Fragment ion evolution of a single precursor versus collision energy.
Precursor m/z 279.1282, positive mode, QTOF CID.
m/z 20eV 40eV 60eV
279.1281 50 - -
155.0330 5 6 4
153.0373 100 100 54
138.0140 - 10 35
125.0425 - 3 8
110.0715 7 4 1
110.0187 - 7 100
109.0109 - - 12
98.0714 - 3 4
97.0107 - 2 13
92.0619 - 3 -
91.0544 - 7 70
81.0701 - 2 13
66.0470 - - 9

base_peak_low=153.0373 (C8H9OS+); base_peak_high=110.0187 (C6H6S+)
Give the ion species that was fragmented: [M+H]+. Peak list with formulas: 153.0373 C8H9OS+, 110.0187 C6H6S+, 109.0109 C6H5S+, 97.0107 C5H5S+. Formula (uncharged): C13H18N4OS. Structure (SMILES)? CCc1sc(C(=O)NCc2nnc(C)n2C)cc1C.
